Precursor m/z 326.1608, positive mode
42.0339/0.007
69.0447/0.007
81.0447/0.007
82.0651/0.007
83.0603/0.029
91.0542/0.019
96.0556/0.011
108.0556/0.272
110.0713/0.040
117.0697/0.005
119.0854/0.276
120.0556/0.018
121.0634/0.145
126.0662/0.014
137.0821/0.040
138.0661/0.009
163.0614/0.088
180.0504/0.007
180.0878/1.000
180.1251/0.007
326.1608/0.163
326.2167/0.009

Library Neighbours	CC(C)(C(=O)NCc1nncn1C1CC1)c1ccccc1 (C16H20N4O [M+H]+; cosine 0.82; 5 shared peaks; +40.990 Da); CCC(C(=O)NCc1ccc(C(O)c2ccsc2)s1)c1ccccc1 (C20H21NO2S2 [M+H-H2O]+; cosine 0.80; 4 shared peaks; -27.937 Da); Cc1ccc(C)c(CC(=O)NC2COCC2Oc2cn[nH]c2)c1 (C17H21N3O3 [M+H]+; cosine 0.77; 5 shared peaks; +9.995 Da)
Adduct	[M+H]+
Candidate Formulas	C17H19N5O2 (-1.1 ppm), C14H25F2NO3S (+3.7 ppm), C11H25Cl2N7 (-4.1 ppm); 15 CHNOPSFCl formulas within 5 ppm
Formula	C17H19N5O2
Precursor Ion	C17H20N5O2+
Fragments	180.0878 C7H10N5O+, 163.0614 C7H7N4O+, 137.0821 C6H9N4+, 119.0854 C9H11+
Groups	amide, benzene ring, pyrazole
Smiles	Cc1cc(-c2nnc(NC(=O)Cc3ccc(C)c(C)c3)o2)n(C)n1
Instrument	Orbitrap ID-X
Collision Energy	stepped or merged NCE 15/20/60
